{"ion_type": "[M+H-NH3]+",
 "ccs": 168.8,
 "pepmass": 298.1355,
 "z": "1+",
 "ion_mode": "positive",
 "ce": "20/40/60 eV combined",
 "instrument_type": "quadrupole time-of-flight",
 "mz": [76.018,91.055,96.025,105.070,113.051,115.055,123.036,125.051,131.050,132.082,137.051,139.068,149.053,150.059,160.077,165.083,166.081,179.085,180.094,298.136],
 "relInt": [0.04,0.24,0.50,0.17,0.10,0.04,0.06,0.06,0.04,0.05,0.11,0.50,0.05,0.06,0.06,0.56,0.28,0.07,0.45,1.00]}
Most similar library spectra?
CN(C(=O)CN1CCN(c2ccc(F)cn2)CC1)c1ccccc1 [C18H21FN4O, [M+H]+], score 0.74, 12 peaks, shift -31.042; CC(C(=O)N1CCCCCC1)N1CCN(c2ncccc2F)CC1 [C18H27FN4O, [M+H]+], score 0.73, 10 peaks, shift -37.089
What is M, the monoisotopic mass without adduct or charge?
314.1543
Predicted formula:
C17H19FN4O
Elemental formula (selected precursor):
C17H17FN3O+
Formula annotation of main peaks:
180.094 C9H11FN3+; 165.083 C9H10FN2+; 139.068 C7H8FN2+; 137.051 C7H6FN2+; 125.051 C6H6FN2+; 123.036 C6H4FN2+; 113.051 C5H6FN2+; 96.025 C5H3FN+
Which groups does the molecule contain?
amide; primary amine; benzene ring; pyridine; piperazine; aryl fluoride
Inferred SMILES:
NC(C(=O)N1CCN(c2ccc(F)cn2)CC1)c1ccccc1
